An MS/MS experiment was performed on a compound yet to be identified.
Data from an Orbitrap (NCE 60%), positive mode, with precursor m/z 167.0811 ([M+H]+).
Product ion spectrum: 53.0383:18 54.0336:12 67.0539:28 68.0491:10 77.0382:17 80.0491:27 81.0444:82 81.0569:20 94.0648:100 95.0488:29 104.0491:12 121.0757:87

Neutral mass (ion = [M+H]+): 167.0811 - 1.0073 = 166.0738 Da.
No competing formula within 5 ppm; C8H10N2O2 fits at -2.4 ppm with RDBE 5.
With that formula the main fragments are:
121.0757 C7H9N2+, loss of formic acid (or H2O + CO) (CH2O2)
94.0648 C6H8N+, loss of C2H3NO2
81.0444 C4H5N2+, loss of C4H6O2
80.0491 C5H6N+, loss of C3H5NO2
67.0539 C5H7+, loss of C3H4N2O2
Structural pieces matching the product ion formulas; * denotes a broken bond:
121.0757 *C1CCc2cn[nH]c2C1
Identified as 4,5,6,7-tetrahydro-1H-indazole-6-carboxylic acid (C8H10N2O2); SMILES: O=C(O)C1CCc2cn[nH]c2C1
